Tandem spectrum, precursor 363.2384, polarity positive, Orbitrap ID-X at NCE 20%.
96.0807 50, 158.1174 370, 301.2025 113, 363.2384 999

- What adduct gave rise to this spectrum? [M+H]+
- Formula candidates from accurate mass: C13H31N8O2P (+1.0 ppm), C14H30F4N4O2 (+1.8 ppm), C19H30N4O3 (-1.8 ppm), C19H33ClF2N2 (+3.0 ppm); 12 CHNOPSFCl formulas within 5 ppm
- What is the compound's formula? C19H30N4O3
- Main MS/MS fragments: 301.2025 C17H25N4O+; 158.1174 C8H16NO2+; 96.0807 C6H10N+
- SMILES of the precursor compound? O=C(CN1CCC(OCCO)CC1)Nc1ccc(N2CCCCC2)nc1
